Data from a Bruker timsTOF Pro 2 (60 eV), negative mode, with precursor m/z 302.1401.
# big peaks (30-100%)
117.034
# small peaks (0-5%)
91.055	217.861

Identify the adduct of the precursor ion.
[M-H]-
Neutral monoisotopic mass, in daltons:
303.1471
Candidate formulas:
C17H21NO4 (+1.0 ppm), C15H26FNS2 (-5.6 ppm), C17H22ClN3 (-9.4 ppm); 23 CHNOPSFCl formulas within 10 ppm
Formula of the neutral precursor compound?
C17H21NO4
Give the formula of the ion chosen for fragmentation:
C17H20NO4-
Which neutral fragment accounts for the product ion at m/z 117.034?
C9H15NO3
Library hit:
3-[({3-methoxyspiro[3.3]heptan-1-yl}carbamoyl)methyl]benzoic acid
Please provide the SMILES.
C(C(=O)NC1CC(OC)C12CCC2)c1cccc(C(=O)O)c1
